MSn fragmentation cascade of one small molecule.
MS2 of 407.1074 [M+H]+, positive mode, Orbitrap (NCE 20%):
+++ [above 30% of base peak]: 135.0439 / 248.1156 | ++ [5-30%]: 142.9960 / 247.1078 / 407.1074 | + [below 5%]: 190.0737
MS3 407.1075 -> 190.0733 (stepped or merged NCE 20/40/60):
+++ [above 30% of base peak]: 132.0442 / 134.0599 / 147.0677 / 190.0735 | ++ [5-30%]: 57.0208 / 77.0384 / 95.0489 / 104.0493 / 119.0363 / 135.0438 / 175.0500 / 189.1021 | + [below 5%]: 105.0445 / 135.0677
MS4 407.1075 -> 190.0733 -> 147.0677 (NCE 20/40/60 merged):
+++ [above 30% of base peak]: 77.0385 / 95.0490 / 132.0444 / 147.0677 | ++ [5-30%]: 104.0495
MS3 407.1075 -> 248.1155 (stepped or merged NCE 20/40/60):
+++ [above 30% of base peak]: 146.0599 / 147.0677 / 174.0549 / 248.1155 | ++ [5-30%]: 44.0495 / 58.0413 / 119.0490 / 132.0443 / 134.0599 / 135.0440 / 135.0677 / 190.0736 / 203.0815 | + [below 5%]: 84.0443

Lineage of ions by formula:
C19H20FN2O5S+ -(C9H10FO3S)-> C10H10N2O2+ -(CHNO)-> C9H9NO+
C19H20FN2O5S+ -(C6H4FO2S)-> C13H16N2O3+
FORMULA: C19H19FN2O5S
SMILES: COCCNc1oc(-c2ccc(OC)cc2)nc1S(=O)(=O)c1ccc(F)cc1
